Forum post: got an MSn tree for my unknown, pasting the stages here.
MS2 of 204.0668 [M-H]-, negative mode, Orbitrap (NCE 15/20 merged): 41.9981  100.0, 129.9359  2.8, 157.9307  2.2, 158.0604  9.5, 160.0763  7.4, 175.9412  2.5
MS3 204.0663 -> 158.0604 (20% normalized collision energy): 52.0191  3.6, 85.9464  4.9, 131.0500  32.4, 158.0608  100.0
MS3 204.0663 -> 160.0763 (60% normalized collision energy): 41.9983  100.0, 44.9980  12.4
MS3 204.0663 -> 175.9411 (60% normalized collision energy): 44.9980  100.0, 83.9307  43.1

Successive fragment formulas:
C11H10NO3- -(CH2O2)-> C10H8NO-
C11H10NO3- -(CO2)-> C10H10NO-
- Identify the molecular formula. C11H11NO3
- Structure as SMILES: O=C1CC(C(=O)O)(c2ccccc2)CN1
